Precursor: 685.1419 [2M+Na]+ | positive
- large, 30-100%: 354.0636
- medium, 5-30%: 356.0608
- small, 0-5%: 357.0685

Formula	C13H18ClN3O3S
Instrument	Bruker timsTOF Pro 2
Collision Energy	20 eV
Ccs	237.8
